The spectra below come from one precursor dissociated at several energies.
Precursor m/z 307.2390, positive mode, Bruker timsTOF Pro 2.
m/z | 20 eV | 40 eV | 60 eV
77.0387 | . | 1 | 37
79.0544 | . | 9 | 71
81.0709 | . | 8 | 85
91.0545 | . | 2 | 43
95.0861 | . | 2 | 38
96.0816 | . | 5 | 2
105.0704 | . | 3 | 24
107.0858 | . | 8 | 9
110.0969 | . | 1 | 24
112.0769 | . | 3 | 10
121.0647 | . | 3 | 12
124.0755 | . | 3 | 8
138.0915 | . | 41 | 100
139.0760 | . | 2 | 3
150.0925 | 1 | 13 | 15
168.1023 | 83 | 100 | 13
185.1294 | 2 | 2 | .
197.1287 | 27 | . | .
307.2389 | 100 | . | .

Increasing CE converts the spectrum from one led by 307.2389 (C18H31N2O2+) to one led by 138.0915 (C8H12NO+).
So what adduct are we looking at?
[M+H]+
Propose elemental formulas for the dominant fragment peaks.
197.1287 C10H17N2O2+, 168.1023 C9H14NO2+, 150.0925 C9H12NO+, 138.0915 C8H12NO+, 121.0647 C8H9O+, 110.0969 C7H12N+, 105.0704 C8H9+, 95.0861 C7H11+
Neutral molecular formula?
C18H30N2O2
Identify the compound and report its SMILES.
O=C(NCCC1=CCCCCC1)N1CCC2(CCOCC2)C1
